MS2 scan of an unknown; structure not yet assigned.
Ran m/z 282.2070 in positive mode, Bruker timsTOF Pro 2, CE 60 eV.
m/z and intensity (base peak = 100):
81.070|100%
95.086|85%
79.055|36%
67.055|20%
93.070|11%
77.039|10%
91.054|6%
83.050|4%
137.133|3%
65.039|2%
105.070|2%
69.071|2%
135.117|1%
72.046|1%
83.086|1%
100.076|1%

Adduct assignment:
[M+H]+
Exact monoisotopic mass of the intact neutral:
281.1991
Formula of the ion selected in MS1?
C16H28NO3+
Which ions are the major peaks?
95.086 C7H11+, 81.070 C6H9+, 79.055 C6H7+
Composition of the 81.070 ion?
C6H9+
Which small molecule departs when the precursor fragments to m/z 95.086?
C9H17NO3
Which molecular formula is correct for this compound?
C16H27NO3
IHD?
4
What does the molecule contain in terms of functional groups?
amide; alcohol
What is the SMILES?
O=C(NC1(CO)CCOC1)C1CCCC2CCCCC21
